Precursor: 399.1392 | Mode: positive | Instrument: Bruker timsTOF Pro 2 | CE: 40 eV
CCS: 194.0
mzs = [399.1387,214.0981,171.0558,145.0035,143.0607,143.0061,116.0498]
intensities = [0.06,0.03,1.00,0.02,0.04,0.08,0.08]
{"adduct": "[M+H]+", "formula": "C21H20ClFN4O", "name": "1-[(2-chloro-6-fluorophenyl)methyl]-4-(1-phenyl-1H-imidazole-5-carbonyl)piperazine", "smiles": "O=C(c1cncn1-c1ccccc1)N1CCN(Cc2c(F)cccc2Cl)CC1"}
